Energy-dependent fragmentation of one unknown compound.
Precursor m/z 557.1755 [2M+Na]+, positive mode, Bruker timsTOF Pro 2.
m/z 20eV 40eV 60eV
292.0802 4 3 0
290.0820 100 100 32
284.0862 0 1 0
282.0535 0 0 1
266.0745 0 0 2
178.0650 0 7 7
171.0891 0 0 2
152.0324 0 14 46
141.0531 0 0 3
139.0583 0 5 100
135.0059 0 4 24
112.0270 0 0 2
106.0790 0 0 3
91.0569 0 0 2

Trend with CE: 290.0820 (C13H17NNaO3S+) dominant early, 139.0583 (C8H11S+) dominant late.
- Provide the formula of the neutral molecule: C13H17NO3S
- Report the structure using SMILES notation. C1(C(=O)NC(C)c2cc(C)sc2C)CC1C(=O)O
- Any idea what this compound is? 2-{[1-(2,5-dimethylthiophen-3-yl)ethyl]carbamoyl}cyclopropane-1-carboxylic acid
